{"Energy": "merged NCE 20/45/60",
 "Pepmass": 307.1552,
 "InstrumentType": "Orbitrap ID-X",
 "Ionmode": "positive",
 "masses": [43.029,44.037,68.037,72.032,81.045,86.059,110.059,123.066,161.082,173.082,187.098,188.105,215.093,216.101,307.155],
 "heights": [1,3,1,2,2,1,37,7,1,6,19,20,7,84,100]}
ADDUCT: [M+H]+
FORMULA: C18H18N4O
SMILES: Nc1ncc(Cc2ccc(OCc3ccccc3)cc2)c(N)n1
